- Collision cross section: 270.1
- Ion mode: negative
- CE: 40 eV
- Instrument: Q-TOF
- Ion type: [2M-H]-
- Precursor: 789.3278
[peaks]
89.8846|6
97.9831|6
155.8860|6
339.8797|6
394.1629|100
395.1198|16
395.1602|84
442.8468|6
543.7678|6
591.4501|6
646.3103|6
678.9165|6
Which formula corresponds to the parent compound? C19H26FN3O3S
Identify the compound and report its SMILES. c12c(F)cccc1[nH]cc2S(=O)(=O)N1CCC(C(=O)NC(C)C(C)C)CC1
